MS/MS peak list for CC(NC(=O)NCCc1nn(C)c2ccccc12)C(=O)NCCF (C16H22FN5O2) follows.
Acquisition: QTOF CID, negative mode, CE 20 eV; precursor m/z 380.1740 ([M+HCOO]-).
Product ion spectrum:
#,Peak m/z,rel. int.,Ion
1,113.0717,6,C5H9N2O-
2,133.0779,62,C5H10FN2O-
3,156.0776,21,C6H10N3O2-
4,159.0567,2,
5,176.0837,11,C6H11FN3O2-
6,271.1218,59,
7,314.1627,29,C16H20N5O2-
8,334.1700,100,C16H21FN5O2-
